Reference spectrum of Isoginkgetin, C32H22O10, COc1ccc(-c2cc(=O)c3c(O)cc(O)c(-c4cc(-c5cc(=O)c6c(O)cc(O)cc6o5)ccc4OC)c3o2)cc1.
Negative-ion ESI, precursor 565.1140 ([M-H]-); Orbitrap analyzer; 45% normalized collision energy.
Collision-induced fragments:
533.086 / 100 C31H17O9-; 389.065 / 67; 374.042 / 54; 151.003 / 40 C7H3O4-; 518.063 / 21 C30H14O9-; 517.056 / 14 C30H13O9-; 401.029 / 13; 415.044 / 8 C23H11O8-; 107.013 / 8; 519.071 / 7 C30H15O9-
